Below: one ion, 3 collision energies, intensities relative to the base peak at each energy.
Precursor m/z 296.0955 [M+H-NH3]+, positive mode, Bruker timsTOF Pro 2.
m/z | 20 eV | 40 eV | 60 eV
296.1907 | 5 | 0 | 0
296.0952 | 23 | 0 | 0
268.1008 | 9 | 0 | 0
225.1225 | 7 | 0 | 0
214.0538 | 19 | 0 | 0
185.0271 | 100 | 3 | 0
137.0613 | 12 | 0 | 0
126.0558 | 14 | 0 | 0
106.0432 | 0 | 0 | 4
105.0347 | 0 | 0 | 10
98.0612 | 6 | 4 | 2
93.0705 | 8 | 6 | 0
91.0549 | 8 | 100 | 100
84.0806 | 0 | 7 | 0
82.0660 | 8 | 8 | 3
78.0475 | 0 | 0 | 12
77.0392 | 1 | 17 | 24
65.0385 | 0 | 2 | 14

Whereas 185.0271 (C8H9O3S+) is the most intense fragment under gentle conditions, 91.0549 (C7H7+) prevails under harsh ones.
fragments	214.0538 C9H12NO3S+, 185.0271 C8H9O3S+, 105.0347 C7H5O+, 91.0549 C7H7+, 78.0475 C6H6+, 77.0392 C6H5+, 65.0385 C5H5+
formula	C14H20N2O4S
smiles	COc1ccc(C)cc1S(=O)(=O)N1CCC(C(N)=O)CC1
